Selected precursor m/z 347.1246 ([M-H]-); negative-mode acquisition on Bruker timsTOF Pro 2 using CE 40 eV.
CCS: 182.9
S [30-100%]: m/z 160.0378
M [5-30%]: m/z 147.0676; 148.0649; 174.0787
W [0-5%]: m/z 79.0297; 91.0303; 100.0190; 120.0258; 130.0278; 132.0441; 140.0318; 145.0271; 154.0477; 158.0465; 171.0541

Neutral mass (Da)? 348.1310
Identify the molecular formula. C16H15F3N6
Please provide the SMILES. Cn1ncc2c(NC3CN(c4ccc(C(F)(F)F)cc4)C3)ncnc21
Which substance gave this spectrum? N-{1-methyl-1H-pyrazolo[3,4-d]pyrimidin-4-yl}-1-[4-(trifluoromethyl)phenyl]azetidin-3-amine
